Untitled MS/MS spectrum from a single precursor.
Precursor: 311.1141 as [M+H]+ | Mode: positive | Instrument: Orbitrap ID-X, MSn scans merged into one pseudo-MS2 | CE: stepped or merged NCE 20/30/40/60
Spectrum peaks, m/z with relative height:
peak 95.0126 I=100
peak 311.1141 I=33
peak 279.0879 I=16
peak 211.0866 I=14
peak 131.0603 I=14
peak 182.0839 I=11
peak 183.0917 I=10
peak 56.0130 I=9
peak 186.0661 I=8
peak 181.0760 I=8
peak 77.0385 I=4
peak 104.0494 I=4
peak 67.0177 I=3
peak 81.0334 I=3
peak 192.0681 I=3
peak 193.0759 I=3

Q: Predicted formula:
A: C16H14N4O3
Q: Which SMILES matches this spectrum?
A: COCc1nc2ccccc2n1Cc1noc(-c2ccco2)n1
